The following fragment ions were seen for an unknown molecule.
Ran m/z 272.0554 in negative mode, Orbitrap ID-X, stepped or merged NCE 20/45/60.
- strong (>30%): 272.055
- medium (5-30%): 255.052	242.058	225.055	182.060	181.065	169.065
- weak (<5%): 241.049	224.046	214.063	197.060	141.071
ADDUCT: [M-H]-
FRAGMENTS: 225.055 C14H9O3-; 181.065 C13H9O-; 169.065 C12H9O-
FORMULA: C14H11NO5
RDBE: 10
NAME: Tolcapone
SMILES: Cc1ccc(C(=O)c2cc(O)c(O)c([N+](=O)[O-])c2)cc1
